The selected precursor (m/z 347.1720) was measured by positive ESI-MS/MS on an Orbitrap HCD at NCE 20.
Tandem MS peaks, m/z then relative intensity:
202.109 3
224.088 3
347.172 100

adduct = [M+H]+
neutral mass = 346.1654
precursor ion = C18H19N8+
formula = C18H18N8
rdbe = 14
groups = nitrile, pyridine, piperazine, pyrazole, pyrimidine
smiles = Cc1nc(N2CCN(c3cnccc3C#N)CC2)cc(-n2cccn2)n1
